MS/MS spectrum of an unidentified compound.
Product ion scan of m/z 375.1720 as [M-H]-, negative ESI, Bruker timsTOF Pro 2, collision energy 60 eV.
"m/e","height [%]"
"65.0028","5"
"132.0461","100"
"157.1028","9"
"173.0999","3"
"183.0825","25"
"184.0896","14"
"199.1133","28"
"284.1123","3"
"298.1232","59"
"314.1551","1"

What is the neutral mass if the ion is [M-H]-? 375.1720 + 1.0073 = 376.1793 Da.
Filtering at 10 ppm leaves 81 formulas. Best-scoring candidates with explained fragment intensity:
C14H26FN6O3P +1.3 ppm, 100%
C20H25FN2O4 -1.5 ppm, 100%
C23H24N2O3 +1.6 ppm, 98%
C17H25N6O2P +4.3 ppm, 98%
Coverage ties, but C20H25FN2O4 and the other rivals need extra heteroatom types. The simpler C23H24N2O3 is right (+1.6 ppm; RDBE 13).
MS2 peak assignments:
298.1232 C21H16NO-, loss of C2H7NO2
199.1133 C14H15O-, loss of C9H8N2O2
184.0896 C13H12O-, loss of C10H11N2O2
183.0825 C13H11O-, loss of C10H12N2O2
157.1028 C12H13-, loss of C11H10N2O3
132.0461 C8H6NO-, loss of C15H17NO2
65.0028 C4HO-, loss of C19H22N2O2
Cleaved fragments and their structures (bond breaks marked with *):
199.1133 *c1ccc(-c2ccc(C(C)(C)C)cc2)o1
132.0461 *c1ccccc1CC(N)=O
65.0028 *c1ccc(*)o1
The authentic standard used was 5-(4-tert-butylphenyl)-N-[2-(carbamoylmethyl)phenyl]furan-2-carboxamide, C23H24N2O3, SMILES CC(C)(C)c1ccc(-c2ccc(C(=O)Nc3ccccc3CC(N)=O)o2)cc1.
